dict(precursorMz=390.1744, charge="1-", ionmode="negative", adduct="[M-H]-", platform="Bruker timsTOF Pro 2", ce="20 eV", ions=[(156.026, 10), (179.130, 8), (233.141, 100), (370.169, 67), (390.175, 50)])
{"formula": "C19H23F2N5O2", "fragments": "370.169 C19H21FN5O2-, 233.141 C12H17N4O-, 179.130 C9H15N4-, 156.026 C7H4F2NO-", "neutral_losses": "FH (hydrogen fluoride) to 370.169", "smiles": "CCc1nc(C2CCN(C(=O)CCNC(=O)c3ccc(F)cc3F)CC2)n[nH]1", "name": "N-{3-[4-(5-ethyl-1H-1,2,4-triazol-3-yl)piperidin-1-yl]-3-oxopropyl}-2,4-difluorobenzamide"}
